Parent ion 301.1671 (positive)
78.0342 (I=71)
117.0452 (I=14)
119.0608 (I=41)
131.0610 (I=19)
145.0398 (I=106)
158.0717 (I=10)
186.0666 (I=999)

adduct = [M+H]+
formula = C16H20N4O2
fragments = 186.0666 C10H8N3O+, 145.0398 C8H5N2O+, 78.0342 C5H4N+
groups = amide; alcohol; pyridine; pyrrolidine; pyrazole
smiles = Cc1c(C(=O)N2CC(C)C(CO)C2)cnn1-c1ccccn1
name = [(3S,4S)-4-methyl-1-[5-methyl-1-(pyridin-2-yl)-1H-pyrazole-4-carbonyl]pyrrolidin-3-yl]methanol
instrument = Bruker timsTOF Pro 2
collision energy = 40 eV
ccs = 171.8
